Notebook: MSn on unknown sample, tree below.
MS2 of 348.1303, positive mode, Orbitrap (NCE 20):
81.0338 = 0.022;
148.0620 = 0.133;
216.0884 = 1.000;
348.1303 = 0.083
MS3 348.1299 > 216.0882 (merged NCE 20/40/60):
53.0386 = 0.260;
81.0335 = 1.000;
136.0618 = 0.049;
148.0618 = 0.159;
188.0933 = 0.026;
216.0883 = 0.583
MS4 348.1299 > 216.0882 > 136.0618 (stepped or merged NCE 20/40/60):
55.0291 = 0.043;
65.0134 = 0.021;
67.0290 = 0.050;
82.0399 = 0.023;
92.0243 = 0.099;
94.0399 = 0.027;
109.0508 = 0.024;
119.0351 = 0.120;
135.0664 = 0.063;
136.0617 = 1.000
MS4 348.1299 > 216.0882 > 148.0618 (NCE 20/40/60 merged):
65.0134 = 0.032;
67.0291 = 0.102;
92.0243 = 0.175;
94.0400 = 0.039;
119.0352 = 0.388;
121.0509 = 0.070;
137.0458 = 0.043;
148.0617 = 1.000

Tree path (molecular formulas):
C15H18N5O5+ -(C5H8O4)-> C10H10N5O+ -(C5H4O)-> C5H6N5+
C15H18N5O5+ -(C5H8O4)-> C10H10N5O+ -(C4H4O)-> C6H6N5+
Adduct: [M+H]+
Formula: C15H17N5O5
Class: Nucleosides, nucleotides, and analogues > Purine nucleosides
Np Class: Alkaloids > Pseudoalkaloids > Purine alkaloids
Name: Kinetin riboside
Smiles: C1(CO)OC(n2cnc3c(NCc4ccco4)ncnc32)C(O)C1O
Main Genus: Cocos
